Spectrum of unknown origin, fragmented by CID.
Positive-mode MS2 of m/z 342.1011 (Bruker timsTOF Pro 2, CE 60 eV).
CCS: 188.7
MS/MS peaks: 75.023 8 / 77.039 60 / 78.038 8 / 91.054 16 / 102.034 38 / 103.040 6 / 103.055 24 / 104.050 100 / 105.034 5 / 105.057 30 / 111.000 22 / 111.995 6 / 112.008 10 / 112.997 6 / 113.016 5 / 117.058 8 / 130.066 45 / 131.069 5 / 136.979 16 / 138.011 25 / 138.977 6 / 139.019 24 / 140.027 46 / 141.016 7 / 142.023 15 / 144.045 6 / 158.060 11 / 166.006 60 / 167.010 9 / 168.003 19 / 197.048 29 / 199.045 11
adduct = [M+H]+
formula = C18H16ClN3O2
groups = amide, aniline nitrogen, benzene ring, aryl chloride
smiles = CNC(=O)c1ccc(NCc2cc(-c3ccccc3)no2)cc1Cl
